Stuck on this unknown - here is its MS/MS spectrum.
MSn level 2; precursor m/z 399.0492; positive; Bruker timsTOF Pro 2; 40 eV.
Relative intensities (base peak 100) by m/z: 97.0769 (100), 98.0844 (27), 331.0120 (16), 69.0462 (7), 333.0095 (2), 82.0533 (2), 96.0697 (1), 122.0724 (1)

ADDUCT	[M+H]+
FORMULA	C15H19BrN4O2S
SMILES	Cc1c(Br)cccc1S(=O)(=O)N1CCN(C)C(c2ncc[nH]2)C1
NAME	4-(3-bromo-2-methylbenzenesulfonyl)-2-(1H-imidazol-2-yl)-1-methylpiperazine
